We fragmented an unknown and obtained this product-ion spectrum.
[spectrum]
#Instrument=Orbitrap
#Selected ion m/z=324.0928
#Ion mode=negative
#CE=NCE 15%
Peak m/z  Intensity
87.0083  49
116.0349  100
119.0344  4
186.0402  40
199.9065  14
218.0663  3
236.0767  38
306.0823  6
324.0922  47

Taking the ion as [M-H]-, the neutral mass is 324.0928 + 1.0073 = 325.1001 Da.
5 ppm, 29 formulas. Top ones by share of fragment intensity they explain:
C10H14F3N5O4 +0.9 ppm, 92%
C11H19NO10 -2.5 ppm, 95%
C7H15F4N5O5 -2.6 ppm, 95%
Tie-break: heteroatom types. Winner C11H19NO10 (-2.5 ppm, RDBE 3); runner-up C7H15F4N5O5 needs more element kinds.
Which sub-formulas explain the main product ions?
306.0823 C11H16NO9-, loss of water (H2O)
236.0767 C8H14NO7-, loss of C3H4O3
218.0663 C8H12NO6-, loss of C3H6O4
186.0402 C7H8NO5-, loss of C4H10O5
119.0344 C4H7O4-, loss of C7H11NO6
116.0349 C4H6NO3-, loss of C7H12O7
87.0083 C3H3O3-, loss of C8H15NO7
Interpreted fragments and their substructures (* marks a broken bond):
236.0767 *C1OC(O)(C(=O)O)CC(O)C1NC(=O)CO
186.0402 *C1OC(*)(O)CC(O)C1NC(=O)CO
116.0349 *C(O)C(*)NC(=O)CO
87.0083 *CC(*)(O)C(=O)O
Thus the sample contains 3,5-Dideoxy-5-((Hydroxyacetyl)amino)-D-glycero-D-galacto-2-nonulosonic Acid (C11H19NO10), drawn as O=C(CO)NC1C(O)CC(O)(C(=O)O)OC1C(O)C(O)CO.
How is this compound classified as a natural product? Carbohydrates > Aminosugars and aminoglycosides
